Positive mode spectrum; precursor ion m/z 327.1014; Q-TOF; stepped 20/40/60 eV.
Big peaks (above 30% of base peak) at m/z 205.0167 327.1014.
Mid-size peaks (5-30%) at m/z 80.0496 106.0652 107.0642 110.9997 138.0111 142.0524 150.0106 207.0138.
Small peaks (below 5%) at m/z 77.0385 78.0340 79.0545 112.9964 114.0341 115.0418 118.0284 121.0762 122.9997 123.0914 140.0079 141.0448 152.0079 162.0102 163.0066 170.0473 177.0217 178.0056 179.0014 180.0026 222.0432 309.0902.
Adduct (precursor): [M+H]+
What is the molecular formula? C17H15ClN4O
Deduced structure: CC(NC(=O)c1cnn(-c2ccccc2Cl)c1)c1cccnc1
